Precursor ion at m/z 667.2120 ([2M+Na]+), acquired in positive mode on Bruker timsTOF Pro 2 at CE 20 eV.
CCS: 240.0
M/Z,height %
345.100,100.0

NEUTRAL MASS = 322.1100
FORMULA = C14H18N4O3S
